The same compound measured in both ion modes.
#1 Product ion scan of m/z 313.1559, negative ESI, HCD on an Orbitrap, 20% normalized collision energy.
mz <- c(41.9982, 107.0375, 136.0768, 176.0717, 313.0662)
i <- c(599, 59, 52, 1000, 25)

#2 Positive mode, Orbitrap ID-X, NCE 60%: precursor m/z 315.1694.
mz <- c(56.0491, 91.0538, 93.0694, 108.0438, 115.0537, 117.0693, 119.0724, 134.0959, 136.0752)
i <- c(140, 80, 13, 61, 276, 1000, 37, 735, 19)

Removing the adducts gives 314.1632 from 313.1559 as [M-H]-, 314.1621 from 315.1694 as [M+H]+.
formula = C18H22N2O3
fragments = from the [M+H]+ precursor, 134.0959 C9H12N+; 117.0693 C9H9+; 115.0537 C9H7+; 91.0538 C7H7+; 56.0491 C3H6N+
smiles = CCOc1ccc(NC(=O)NCC(C)(O)c2ccccc2)cc1
